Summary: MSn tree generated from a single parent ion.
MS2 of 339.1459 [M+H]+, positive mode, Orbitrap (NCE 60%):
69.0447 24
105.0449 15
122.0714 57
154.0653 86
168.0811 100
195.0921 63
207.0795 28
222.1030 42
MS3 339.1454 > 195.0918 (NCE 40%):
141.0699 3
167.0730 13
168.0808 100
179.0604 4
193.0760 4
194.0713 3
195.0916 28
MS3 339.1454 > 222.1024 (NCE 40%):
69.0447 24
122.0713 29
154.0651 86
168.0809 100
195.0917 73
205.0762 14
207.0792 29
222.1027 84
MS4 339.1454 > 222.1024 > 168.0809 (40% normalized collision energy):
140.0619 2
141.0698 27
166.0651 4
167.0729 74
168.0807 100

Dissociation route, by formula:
C18H19N4O3+ -(C5H8N2O3)-> C13H11N2+
C18H19N4O3+ -(C4H7NO3)-> C14H12N3+ -(C2H2N2)-> C12H10N+
Formula: C18H18N4O3. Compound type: Organoheterocyclic compounds > Imidazopyridines. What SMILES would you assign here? c1(C2c3nc[nH]c3CCN2C(=O)CCC(=O)O)cccc2[nH]ccc12.
